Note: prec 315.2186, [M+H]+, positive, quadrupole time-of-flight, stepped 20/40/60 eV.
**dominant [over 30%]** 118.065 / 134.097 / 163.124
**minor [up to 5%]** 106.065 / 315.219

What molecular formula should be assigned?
C18H26N4O
What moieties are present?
secondary amine, pyridine, pyrazole
Canonical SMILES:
CCc1cccnc1C(C)NCC1CCOC1c1cnn(C)c1
Title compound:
rac-[1-(3-ethylpyridin-2-yl)ethyl]({[(2R,3S)-2-(1-methyl-1H-pyrazol-4-yl)oxolan-3-yl]methyl})amine
